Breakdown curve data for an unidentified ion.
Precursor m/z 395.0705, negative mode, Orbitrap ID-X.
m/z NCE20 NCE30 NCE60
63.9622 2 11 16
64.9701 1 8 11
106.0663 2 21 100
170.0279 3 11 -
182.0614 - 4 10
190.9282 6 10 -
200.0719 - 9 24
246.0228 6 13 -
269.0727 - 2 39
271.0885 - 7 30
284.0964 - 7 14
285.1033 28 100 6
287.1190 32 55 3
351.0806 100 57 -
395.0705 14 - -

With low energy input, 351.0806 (C19H15N2O3S-) is the prominent product ion; with high energy input, 106.0663 (C7H8N-) is.
Adduct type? [M-H]-
Main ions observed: 351.0806 C19H15N2O3S-, 246.0228 C12H8NO3S-, 182.0614 C12H8NO-, 170.0279 C7H8NO2S-, 106.0663 C7H8N-, 64.9701 HO2S-, 63.9622 O2S-
Composition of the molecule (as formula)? C20H16N2O5S
SMILES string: CN1C(=O)c2cccc3c(S(=O)(=O)N(C)c4ccccc4C(=O)O)ccc1c23
